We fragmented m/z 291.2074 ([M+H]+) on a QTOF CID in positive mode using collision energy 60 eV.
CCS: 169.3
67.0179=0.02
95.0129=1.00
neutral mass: 290.1994
candidate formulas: C14H27FN2O3 (-1.5 ppm), C17H26N2O2 (+2.4 ppm), C15H31O3P (-3.3 ppm), C16H31ClO2 (-3.9 ppm), C12H27ClN6 (+5.3 ppm); 8 CHNOPSFCl formulas within 10 ppm
formula: C17H26N2O2
fragments: 95.0129 C5H3O2+
groups: amide, secondary amine, piperidine, furan
smiles: O=C(c1ccoc1)N1CCC(NC2CCCCCC2)CC1
